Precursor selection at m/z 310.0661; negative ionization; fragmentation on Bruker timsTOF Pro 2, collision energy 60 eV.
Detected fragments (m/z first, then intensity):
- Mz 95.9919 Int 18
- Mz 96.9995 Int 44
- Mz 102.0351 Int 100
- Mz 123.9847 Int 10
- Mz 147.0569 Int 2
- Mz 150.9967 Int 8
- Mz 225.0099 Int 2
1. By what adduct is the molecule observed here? [M-H]-
2. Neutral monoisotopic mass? 311.0728
3. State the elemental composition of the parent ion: C16H12N3O2S-
4. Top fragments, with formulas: 150.9967 C6H3N2OS-, 123.9847 C5H2NOS-, 102.0351 C7H4N-, 96.9995 C4H3NS-, 95.9919 C4H2NS-
5. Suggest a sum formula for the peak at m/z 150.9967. C6H3N2OS-
6. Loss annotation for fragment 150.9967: C10H9NO
7. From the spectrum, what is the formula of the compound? C16H13N3O2S
8. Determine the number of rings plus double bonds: 12
9. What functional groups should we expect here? amide; nitrile; benzene ring; thiophene
10. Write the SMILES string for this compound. c1cc(C#N)cc(C(=O)Nc2sccc2C(=O)NC2CC2)c1
11. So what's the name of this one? 2-(3-cyanobenzamido)-N-cyclopropylthiophene-3-carboxamide
